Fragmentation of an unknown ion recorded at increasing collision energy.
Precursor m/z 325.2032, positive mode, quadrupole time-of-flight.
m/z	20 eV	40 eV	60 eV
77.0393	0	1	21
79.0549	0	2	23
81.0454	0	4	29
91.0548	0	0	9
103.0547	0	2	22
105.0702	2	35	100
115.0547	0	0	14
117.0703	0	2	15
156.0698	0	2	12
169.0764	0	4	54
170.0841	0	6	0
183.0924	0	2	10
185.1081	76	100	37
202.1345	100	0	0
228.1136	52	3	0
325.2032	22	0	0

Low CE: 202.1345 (C12H16N3+) most intense. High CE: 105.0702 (C8H9+) most intense.
1. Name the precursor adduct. [M+H]+
2. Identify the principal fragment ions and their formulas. 228.1136 C13H14N3O+; 202.1345 C12H16N3+; 185.1081 C12H13N2+; 169.0764 C11H9N2+; 105.0702 C8H9+; 103.0547 C8H7+; 81.0454 C4H5N2+; 79.0549 C6H7+
3. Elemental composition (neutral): C19H24N4O
4. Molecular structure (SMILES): c1cnc(CNC(=O)NC(C#C)C(C)C)n1CCc1ccccc1
